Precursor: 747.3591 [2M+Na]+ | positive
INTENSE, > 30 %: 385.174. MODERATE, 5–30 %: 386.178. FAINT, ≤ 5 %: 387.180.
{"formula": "C19H26N2O5", "rdbe": "8", "instrument": "Bruker timsTOF Pro 2", "collision_energy": "40 eV", "ccs": "267.2"}
